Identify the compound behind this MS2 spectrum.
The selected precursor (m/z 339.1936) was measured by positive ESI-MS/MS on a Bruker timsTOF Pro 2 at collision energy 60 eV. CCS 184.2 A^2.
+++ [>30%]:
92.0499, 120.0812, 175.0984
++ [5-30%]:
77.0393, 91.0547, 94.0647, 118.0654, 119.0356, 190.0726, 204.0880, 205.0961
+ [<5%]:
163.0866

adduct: [M+H]+
neutral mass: 338.1855
formula: C18H22N6O
name: 7-tert-butyl-N-[1-(pyridin-3-yl)propan-2-yl]-[1,2,4]triazolo[1,5-a]pyrimidine-5-carboxamide
smiles: CC(Cc1cccnc1)NC(=O)c1cc(C(C)(C)C)n2ncnc2n1
